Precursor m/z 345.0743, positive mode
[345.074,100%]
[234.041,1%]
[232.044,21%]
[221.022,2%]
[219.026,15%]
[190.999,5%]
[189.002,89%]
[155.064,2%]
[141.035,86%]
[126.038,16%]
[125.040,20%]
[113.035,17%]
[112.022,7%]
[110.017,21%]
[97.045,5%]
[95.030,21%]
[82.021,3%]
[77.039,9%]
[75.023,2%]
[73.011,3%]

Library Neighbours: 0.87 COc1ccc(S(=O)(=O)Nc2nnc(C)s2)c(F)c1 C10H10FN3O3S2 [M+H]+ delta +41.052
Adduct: [M+H]+
Neutral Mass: 344.0665
Candidate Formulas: C14H17FN2O3S2 (+1.6 ppm), C15H17ClO7 (+2.2 ppm), C13H16N2O7S (-2.3 ppm), C13H14ClFN4O4 (-5.0 ppm), C18H13FO6 (-7.5 ppm); 119 CHNOPSFCl formulas within 10 ppm
Formula: C14H17FN2O3S2
Fragments: 232.044 C9H11FNO3S+; 189.002 C7H6FO3S+; 95.030 C6H4F+
Smiles: COc1ccc(S(=O)(=O)N(C)CCc2ncc(C)s2)c(F)c1
Instrument: Bruker timsTOF Pro 2
Collision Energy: 20/40/60 eV combined
Ccs: 172.6
